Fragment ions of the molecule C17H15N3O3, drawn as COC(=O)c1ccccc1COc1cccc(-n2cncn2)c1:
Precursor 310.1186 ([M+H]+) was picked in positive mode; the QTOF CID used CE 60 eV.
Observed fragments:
MZ | I(rel) | label
:--- | :--- | :---
79.0418 | 100 | 
91.0544 | 96 | C7H7+
162.0670 | 63 | C8H8N3O+
133.0640 | 44 | C9H9O+
119.0497 | 30 | C8H7O+
106.0529 | 30 | 
93.0337 | 22 | C6H5O+
135.0560 | 20 | 
92.0258 | 16 | 
149.0601 | 15 | C9H9O2+
70.0399 | 13 | C2H4N3+
120.0468 | 13 | 
107.0496 | 13 | C7H7O+
161.0587 | 11 | 
152.0617 | 10 | C12H8+
65.0389 | 9 | C5H5+
77.0388 | 8 | C6H5+
132.0553 | 8 | C7H6N3+
